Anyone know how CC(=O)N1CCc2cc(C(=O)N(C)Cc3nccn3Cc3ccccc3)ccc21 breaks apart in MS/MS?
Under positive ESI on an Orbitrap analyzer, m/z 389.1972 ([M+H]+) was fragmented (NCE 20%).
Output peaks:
strong, 30-100%:
171.092 [C11H11N2+], 188.071 [C11H10NO2+], 389.198 [C23H25N4O2+]
medium, 5-30%:
91.054 [C7H7+]
